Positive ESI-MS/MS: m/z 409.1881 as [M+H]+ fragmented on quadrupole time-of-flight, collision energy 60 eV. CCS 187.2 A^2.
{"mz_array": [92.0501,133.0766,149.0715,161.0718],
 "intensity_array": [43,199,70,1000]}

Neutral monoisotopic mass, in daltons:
408.1798
Parent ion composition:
C22H25N4O4+
Write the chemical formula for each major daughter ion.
161.0718 C9H9N2O+; 149.0715 C8H9N2O+; 133.0766 C8H9N2+; 92.0501 C6H6N+
Label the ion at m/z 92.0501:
C6H6N+
The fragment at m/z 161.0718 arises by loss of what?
C13H16N2O3
Molecular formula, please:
C22H24N4O4
Ring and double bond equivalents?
13
Structural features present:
amide; benzene ring; imidazole
Can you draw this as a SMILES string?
CN(C)C(=O)C1CN(C(=O)CCn2c(=O)n(C)c3ccccc32)c2ccccc2O1
